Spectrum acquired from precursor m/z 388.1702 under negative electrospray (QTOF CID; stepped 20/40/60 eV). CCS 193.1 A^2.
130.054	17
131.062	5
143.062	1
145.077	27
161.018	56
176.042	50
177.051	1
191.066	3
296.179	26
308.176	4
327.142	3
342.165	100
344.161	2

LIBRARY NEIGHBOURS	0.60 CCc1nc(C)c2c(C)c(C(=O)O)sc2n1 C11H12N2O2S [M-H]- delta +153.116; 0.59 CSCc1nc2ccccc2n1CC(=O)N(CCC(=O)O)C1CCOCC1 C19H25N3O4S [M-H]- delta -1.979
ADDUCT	[M+HCOO]-
FORMULA	C19H25N3OS
NEUTRAL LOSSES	CH2O2 (formic acid from the adduct) to 342.165
SMILES	CSCc1nc2ccccc2n1CC(=O)NCCC1=CCCCC1
